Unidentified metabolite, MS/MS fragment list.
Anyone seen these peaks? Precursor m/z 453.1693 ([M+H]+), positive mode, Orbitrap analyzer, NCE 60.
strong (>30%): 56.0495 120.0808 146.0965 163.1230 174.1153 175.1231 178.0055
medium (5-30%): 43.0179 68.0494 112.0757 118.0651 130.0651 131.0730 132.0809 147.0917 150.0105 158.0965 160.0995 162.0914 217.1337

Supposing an [M+H]+ ion, M works out to 453.1693 - 1.0073 = 452.1620 Da.
Of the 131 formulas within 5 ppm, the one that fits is C24H25ClN4O3 (+1.1 ppm, RDBE 14).
Peak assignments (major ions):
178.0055 C9H5ClNO+, loss of C15H21N3O2
175.1231 C11H15N2+, loss of C13H11ClN2O3
174.1153 C11H14N2+, loss of C13H12ClN2O3
163.1230 C10H15N2+, loss of C14H11ClN2O3
146.0965 C10H12N+, loss of C14H14ClN3O3
120.0808 C8H10N+, loss of C16H16ClN3O3
56.0495 C3H6N+, loss of C21H20ClN3O3
Which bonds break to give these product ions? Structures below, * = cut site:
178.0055 *c1onc(-c2ccccc2Cl)c1*
175.1231 *Cc1ccccc1N1CCN(*)CC1
174.1153 *Cc1ccccc1N1CCN(*)CC1
163.1230 *c1ccccc1N1CCN(*)CC1
What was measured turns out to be CC(=O)N1CCN(c2ccccc2CNC(=O)c2c(-c3ccccc3Cl)noc2C)CC1, i.e. C24H25ClN4O3.
